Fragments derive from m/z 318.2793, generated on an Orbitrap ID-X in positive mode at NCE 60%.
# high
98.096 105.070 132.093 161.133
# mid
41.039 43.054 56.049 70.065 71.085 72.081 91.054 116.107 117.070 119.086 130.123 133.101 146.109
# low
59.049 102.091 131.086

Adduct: [M+H]+
Neutral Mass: 317.2719
Formula: C21H35NO
Precursor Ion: C21H36NO+
Fragments: 161.133 C12H17+; 132.093 C10H12+; 130.123 C7H16NO+; 119.086 C9H11+; 116.107 C6H14NO+; 98.096 C6H12N+; 91.054 C7H7+; 71.085 C5H11+
Diagnostic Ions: 91.054 = benzyl/tropylium
Class: Benzenoids > Benzene and substituted derivatives > Phenylpropanes
Smiles: CCC(C)(C)c1ccc(CC(C)CN2CC(C)OC(C)C2)cc1
Name: Amorolfine
